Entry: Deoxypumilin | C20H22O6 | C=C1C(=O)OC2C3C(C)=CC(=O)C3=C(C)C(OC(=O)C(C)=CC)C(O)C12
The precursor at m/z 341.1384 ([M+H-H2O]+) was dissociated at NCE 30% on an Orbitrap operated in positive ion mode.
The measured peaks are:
high (>30%): 137.060	135.044	291.103	187.076
mid (5-30%): 189.091	279.102	165.055	323.130	217.087
